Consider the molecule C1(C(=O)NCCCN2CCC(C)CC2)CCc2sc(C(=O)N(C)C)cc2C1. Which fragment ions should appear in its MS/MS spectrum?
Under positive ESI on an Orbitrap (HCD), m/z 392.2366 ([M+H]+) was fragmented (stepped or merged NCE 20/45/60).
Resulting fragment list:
tall, over 30% | 72.0440	208.0790	293.1319	392.2365
medium, 5 to 30% | 112.0753	235.0900	250.0896
short, up to 5% | 100.1116	140.1430	144.0805	190.0319	220.0793	236.0740	248.0738	265.1004
